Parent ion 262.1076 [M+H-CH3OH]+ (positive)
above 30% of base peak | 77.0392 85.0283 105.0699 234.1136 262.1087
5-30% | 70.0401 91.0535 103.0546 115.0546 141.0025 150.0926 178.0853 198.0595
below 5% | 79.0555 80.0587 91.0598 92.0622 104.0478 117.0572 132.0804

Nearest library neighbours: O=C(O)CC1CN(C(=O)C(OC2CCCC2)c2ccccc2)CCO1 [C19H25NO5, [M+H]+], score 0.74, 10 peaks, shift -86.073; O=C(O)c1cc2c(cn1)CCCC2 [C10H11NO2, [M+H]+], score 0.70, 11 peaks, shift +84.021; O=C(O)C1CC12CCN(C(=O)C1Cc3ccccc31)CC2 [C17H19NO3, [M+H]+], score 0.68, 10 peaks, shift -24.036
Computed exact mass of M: 293.1263
Formulas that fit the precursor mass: C15H19NO5 (+0.7 ppm), C13H21F2NO2S (+1.5 ppm), C16H20FNOS (+5.4 ppm), C19H19NS (+9.3 ppm); 23 CHNOPSFCl formulas within 10 ppm
Formula: C15H19NO5
Diagnostic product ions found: 91.0535 = benzyl/tropylium, 77.0392 = phenyl
Tentative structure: COC(C(=O)N1CCOC(CC(=O)O)C1)c1ccccc1
MS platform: Bruker timsTOF Pro 2
Collision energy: stepped 20/40/60 eV
CCS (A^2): 156.6
